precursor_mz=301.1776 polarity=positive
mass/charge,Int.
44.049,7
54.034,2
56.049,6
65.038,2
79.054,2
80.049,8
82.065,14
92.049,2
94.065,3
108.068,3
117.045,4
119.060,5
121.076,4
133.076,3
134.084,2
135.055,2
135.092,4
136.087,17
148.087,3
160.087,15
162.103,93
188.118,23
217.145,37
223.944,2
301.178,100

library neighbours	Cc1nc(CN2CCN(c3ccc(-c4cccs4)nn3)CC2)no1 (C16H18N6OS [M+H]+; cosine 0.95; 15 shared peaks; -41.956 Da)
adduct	[M+H]+
candidate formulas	C7H22ClFN10 (+0.6 ppm), C15H20N6O (+1.5 ppm), C11H25FN2O6 (+2.2 ppm), C15H28N2S2 (+3.1 ppm), C13H25N4O2P (-4.0 ppm); 10 CHNOPSFCl formulas within 5 ppm
formula	C15H20N6O
fragments	217.145 C12H17N4+; 188.118 C11H14N3+; 162.103 C9H12N3+; 160.087 C9H10N3+; 136.087 C7H10N3+; 82.065 C5H8N+; 80.049 C5H6N+; 44.049 C2H6N+
groups	tertiary amine, piperazine
smiles	Cc1nc(CN2CCN(c3ccc(C4CC4)nn3)CC2)no1
instrument	Orbitrap ID-X, MSn scans merged into one pseudo-MS2
collision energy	merged NCE 20/30/40/60
